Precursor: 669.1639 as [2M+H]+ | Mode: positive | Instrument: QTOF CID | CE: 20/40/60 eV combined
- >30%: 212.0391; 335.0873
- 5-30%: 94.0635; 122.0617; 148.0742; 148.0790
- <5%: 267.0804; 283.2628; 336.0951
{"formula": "C13H16F2N2O4S", "precursor_ion": "C26H33F4N4O8S2+", "smiles": "CC(=O)N(C)c1ccc(S(=O)(=O)N2CC(OC(F)F)C2)cc1"}
